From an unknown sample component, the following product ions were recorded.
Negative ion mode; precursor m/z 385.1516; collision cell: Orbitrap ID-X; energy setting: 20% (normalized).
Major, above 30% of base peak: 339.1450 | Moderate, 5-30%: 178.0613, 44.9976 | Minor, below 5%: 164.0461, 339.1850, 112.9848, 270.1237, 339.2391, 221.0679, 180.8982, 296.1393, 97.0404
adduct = [M+HCOO]-
neutral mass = 340.1535
precursor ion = C19H21N4O5-
fragments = 339.1450 C18H19N4O3-
neutral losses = CH2O2 (formic acid from the adduct) to 339.1450
formula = C18H20N4O3
name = 2-{3,6-DIMETHYL-4-OXO-4H,5H-[1,2]OXAZOLO[5,4-D]PYRIMIDIN-5-YL}-N-[2-(4-METHYLPHENYL)ETHYL]ACETAMIDE
smiles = Cc1ccc(CCNC(=O)Cn2c(C)nc3onc(C)c3c2=O)cc1
